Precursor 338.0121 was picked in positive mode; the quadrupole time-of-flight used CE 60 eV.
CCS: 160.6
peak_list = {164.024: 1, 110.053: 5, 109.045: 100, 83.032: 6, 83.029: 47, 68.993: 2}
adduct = [M+H]+
candidate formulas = C12H10F3NO3S2 (-1.8 ppm), C13H6F2N3O4P (-4.7 ppm), C15H4FN5O2S (-6.4 ppm), C15H10ClFNO3P (-6.7 ppm); 98 CHNOPSFCl formulas within 10 ppm
formula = C12H10F3NO3S2
groups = sulfonamide, benzene ring, thiophene, trifluoromethyl
smiles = O=S(=O)(NCc1ccccc1OC(F)(F)F)c1ccsc1
